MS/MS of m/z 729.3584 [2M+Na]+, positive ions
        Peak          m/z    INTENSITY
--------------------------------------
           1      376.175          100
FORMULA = C19H23N5O2
FRAGMENTS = 376.175 C19H23N5NaO2+
RDBE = 11
INSTRUMENT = Bruker timsTOF Pro 2
COLLISION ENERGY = 20 eV
CCS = 267.9
